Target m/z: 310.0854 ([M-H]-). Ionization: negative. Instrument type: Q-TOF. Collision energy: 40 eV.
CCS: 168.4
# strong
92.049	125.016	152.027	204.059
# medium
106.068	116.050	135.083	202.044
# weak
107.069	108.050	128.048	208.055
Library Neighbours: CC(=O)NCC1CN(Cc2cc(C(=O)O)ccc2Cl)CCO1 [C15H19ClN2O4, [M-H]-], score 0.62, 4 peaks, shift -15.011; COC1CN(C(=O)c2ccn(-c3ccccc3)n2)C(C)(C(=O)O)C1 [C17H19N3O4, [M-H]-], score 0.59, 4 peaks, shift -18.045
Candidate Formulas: C15H18ClNO4 (+0.8 ppm), C13H20ClF2NOS (+1.5 ppm), C10H18FN3O5S (-7.9 ppm); 50 CHNOPSFCl formulas within 10 ppm
Formula: C15H18ClNO4
Fragments: 204.059 C12H11ClN-; 152.027 C8H7ClN-; 125.016 C7H6Cl-; 116.050 C8H6N-; 92.049 C6H6N-
Groups: carboxylic acid; tertiary amine; benzene ring; morpholine; aryl chloride
Smiles: O=C(O)c1cccc(Cl)c1CN1CCOC2COCCC21
